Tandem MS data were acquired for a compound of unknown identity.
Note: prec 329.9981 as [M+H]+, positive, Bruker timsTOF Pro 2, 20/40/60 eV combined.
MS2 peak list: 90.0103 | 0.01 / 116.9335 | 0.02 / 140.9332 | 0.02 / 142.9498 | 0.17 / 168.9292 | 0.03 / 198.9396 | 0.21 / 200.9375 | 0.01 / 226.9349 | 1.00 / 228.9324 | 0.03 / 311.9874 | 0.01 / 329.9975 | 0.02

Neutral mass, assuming [M+H]+: 329.9981 - 1.0073 = 328.9908 Da.
Elemental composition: C12H12BrNO5, +2.9 ppm, RDBE 7.
Diagnostic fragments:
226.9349 C8H4BrO3+, loss of C4H9NO2
198.9396 C7H4BrO2+, loss of C5H9NO3
168.9292 C6H2BrO+, loss of C6H11NO4
142.9498 C5H4Br+, loss of C7H9NO5
Fragmentation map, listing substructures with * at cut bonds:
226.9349 *C(=O)c1cc2c(cc1Br)OCO2
198.9396 *c1cc2c(cc1Br)OCO2
In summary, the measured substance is CN(CCC(=O)O)C(=O)c1cc2c(cc1Br)OCO2, of composition C12H12BrNO5.
